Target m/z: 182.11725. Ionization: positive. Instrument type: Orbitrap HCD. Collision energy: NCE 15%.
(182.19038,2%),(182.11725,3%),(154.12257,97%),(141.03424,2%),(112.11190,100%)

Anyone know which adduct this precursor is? [M+H-H2O]+
So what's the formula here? C10H17NO3
What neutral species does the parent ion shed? CO (carbon monoxide) to 154.12257
Identify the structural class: Organic acids and derivatives / Carboxylic acids and derivatives
Top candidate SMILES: OC(=O)C1(NC(C)=O)CCC(C)CC1
